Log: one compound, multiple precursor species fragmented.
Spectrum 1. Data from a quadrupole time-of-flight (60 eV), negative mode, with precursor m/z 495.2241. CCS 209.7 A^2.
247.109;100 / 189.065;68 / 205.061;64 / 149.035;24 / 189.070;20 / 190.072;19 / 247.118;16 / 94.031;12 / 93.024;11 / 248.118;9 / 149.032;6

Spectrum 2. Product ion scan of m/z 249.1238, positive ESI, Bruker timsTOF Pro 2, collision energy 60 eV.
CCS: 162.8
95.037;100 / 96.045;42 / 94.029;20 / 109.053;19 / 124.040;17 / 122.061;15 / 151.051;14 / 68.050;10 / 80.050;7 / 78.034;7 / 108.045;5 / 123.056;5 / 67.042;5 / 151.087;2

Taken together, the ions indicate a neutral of 248.1157 from 495.2241 as [2M-H]-, 248.1165 from 249.1238 as [M+H]+.
- What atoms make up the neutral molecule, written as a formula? C13H16N2O3
- Formula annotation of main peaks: from the [M+H]+ precursor, 124.040 C6H6NO2+, 109.053 C6H7NO+, 96.045 C5H6NO+, 95.037 C5H5NO+, 94.029 C5H4NO+
- SMILES: C=CCOC1CCN(C(=O)c2cncc(O)c2)C1
